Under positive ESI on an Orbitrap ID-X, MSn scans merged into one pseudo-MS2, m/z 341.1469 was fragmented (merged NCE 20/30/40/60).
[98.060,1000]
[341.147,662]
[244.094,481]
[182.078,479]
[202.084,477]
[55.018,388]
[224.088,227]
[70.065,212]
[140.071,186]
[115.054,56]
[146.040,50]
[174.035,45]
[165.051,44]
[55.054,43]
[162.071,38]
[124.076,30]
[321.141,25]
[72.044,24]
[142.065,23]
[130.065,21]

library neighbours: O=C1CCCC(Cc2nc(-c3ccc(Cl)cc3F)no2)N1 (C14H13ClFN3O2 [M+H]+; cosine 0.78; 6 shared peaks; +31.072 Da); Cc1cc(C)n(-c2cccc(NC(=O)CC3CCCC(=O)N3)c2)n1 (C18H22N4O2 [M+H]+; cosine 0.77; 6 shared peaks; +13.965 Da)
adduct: [M+H]+
neutral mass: 340.1399
candidate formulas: C16H30Cl2OS (+0.5 ppm), C17H19F3N2O2 (-0.7 ppm), C12H25FN4O2S2 (-2.0 ppm), C14H26ClFN2O2S (+2.6 ppm), C12H22F6N2S (-3.4 ppm); 32 CHNOPSFCl formulas within 5 ppm
formula: C17H19F3N2O2
fragments: 244.094 C12H13F3NO+, 224.088 C12H12F2NO+, 202.084 C10H11F3N+, 182.078 C10H10F2N+, 140.071 C7H10NO2+, 98.060 C5H8NO+, 70.065 C4H8N+, 55.018 C3H3O+
smiles: O=C1CCCC(CC(=O)N2CCc3cccc(C(F)(F)F)c3C2)N1
